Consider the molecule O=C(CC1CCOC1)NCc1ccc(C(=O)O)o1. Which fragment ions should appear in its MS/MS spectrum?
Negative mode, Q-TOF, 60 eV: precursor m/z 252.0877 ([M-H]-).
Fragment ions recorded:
81.0224=90,82.0311=2,95.0395=3,96.0458=100,98.0617=13,128.0725=2
